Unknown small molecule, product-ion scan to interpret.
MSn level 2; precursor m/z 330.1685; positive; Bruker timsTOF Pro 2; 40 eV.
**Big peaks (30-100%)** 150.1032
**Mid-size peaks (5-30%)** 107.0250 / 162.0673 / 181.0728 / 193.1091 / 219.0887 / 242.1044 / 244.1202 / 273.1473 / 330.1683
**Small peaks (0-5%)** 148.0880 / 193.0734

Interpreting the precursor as [M+H]+ gives M = 330.1685 - 1.0073, i.e. 329.1612 Da.
A 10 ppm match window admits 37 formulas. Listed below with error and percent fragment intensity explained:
C12H20FN7O3 +0.2 ppm, 100%
C13H24N5O3P -1.4 ppm, 97%
C15H19N7O2 +3.6 ppm, 100%
Equal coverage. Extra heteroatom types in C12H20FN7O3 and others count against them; C15H19N7O2 stands (+3.6 ppm, RDBE 10).
Fragment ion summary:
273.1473 C13H17N6O+, loss of C2H3NO
219.0887 C10H11N4O2+, loss of C5H9N3
193.1091 C9H13N4O+, loss of C6H7N3O
193.0734 C8H9N4O2+, loss of C7H11N3
181.0728 C7H9N4O2+, loss of C8H11N3
162.0673 C8H8N3O+, loss of C7H12N4O
150.1032 C8H12N3+, loss of C7H8N4O2
148.0880 C8H10N3+, loss of C7H10N4O2
107.0250 C5H3N2O+, loss of C10H17N5O
Substructures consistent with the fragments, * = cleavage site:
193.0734 *C(*)Nc1c(C#N)c(=O)n(C)c(=O)n1C
181.0728 *Nc1c(C#N)c(=O)n(C)c(=O)n1C
150.1032 *C1CCc2nc(CC)nn2C1
148.0880 *C1CCc2nc(CC)nn2C1
Best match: CCc1nc2n(n1)CC(Nc1c(C#N)c(=O)n(C)c(=O)n1C)CC2 [C15H19N7O2]
